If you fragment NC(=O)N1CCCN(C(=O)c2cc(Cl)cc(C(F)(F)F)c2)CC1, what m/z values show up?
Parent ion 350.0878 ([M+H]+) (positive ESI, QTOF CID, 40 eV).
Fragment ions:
strong (>30%): 206.983 [C8H3ClF3O+]
medium (5-30%): 178.988 [C7H3ClF3+] 333.062 [C14H13ClF3N2O2+]
weak (<5%): 264.040 [C11H10ClF3NO+]
